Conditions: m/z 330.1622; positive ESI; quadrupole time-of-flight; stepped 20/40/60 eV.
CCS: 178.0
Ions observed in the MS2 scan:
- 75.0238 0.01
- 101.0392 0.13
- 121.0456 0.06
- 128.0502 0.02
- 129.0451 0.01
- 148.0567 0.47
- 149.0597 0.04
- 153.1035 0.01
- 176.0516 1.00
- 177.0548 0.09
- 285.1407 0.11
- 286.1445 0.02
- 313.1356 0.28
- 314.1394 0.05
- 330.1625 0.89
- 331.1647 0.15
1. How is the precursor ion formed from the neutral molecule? [M+H]+
2. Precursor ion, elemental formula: C18H21FN3O2+
3. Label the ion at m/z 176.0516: C10H7FNO+
4. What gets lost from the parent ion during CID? H3N (ammonia) to 313.1356
5. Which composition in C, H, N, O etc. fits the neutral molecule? C18H20FN3O2
6. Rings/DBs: 10
7. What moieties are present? amide, tertiary amine, benzene ring, pyrrolidine, aryl fluoride
8. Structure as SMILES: o1ccnc1-c1ccc(CN2CC3CCCC3(C(N)=O)C2)c(F)c1
